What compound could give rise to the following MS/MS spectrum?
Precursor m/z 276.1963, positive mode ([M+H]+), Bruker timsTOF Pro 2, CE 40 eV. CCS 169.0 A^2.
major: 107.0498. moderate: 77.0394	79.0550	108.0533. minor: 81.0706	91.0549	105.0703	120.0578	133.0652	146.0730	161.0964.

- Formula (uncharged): C17H25NO2
- Connectivity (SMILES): Oc1cccc(CN(CC2CC2)CC(O)C2CCC2)c1
- What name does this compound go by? 3-{[(2-cyclobutyl-2-hydroxyethyl)(cyclopropylmethyl)amino]methyl}phenol
